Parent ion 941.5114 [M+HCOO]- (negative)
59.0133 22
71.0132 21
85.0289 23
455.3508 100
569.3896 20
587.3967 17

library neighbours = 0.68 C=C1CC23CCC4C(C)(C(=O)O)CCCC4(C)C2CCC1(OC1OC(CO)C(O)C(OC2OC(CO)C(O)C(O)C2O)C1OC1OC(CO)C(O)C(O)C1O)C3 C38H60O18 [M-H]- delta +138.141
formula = C47H76O16
fragments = 455.3508 C30H47O3-, 85.0289 C4H5O2-, 59.0133 C2H3O2-
class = Triterpenoids
np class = Terpenoids / Triterpenoids
smiles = CC1OC(OC2C(OC3CCC4(C)C(CCC5(C)C4CC=C4C6CC(C)(C)CCC6(C(=O)O)CCC45C)C3(C)C)OCC(OC3OC(CO)C(O)C(O)C3O)C2O)C(O)C(O)C1O
name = Hederacolchiside A1
instrument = Orbitrap ID-X
collision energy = NCE 60%
